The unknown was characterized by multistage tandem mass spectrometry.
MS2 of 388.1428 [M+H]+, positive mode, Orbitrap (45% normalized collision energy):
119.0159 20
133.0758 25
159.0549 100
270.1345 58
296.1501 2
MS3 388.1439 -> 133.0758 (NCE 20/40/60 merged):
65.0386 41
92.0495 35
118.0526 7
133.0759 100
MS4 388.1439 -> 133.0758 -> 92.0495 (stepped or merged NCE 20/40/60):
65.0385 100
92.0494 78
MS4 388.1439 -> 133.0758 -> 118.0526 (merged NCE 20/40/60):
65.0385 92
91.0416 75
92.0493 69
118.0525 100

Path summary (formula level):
C18H22N5O3S+ -(C10H13N3O3S)-> C8H9N2+ -(C2H3N)-> C6H6N+
C18H22N5O3S+ -(C10H13N3O3S)-> C8H9N2+ -(CH3)-> C7H6N2+
Best-fit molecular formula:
C18H21N5O3S
Structure, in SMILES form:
Cc1nn(C2CCS(=O)(=O)C2)c(C)c1NC(=O)c1ccc2c(c1)ncn2C
